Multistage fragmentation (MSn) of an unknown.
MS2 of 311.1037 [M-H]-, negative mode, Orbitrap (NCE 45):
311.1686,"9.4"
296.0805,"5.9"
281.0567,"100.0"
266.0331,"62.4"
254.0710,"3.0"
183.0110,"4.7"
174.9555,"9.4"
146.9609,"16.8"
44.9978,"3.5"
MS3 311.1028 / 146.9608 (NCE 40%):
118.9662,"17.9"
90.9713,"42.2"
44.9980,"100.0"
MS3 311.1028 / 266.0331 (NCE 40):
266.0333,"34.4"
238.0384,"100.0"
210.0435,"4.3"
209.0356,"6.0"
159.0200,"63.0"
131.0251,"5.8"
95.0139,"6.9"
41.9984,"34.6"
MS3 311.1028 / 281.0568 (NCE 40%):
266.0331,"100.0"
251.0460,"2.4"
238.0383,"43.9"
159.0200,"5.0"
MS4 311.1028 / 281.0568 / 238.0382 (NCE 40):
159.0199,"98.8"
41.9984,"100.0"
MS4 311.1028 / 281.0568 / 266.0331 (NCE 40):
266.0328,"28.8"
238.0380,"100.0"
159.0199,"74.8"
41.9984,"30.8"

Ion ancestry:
C17H15N2O4-, minus C3H9 gives C14H6N2O4-
C17H15N2O4-, minus C2H6 gives C15H9N2O4-, minus C2H3O gives C13H6N2O3-
C17H15N2O4-, minus C2H6 gives C15H9N2O4-, minus CH3 gives C14H6N2O4-
Q: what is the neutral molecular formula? C17H16N2O4. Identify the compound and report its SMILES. COc1ccc(-c2nc3ccc(NC(C)=O)cc3o2)cc1OC. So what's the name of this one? N-[2-(3,4-dimethoxyphenyl)-1,3-benzoxazol-6-yl]acetamide.
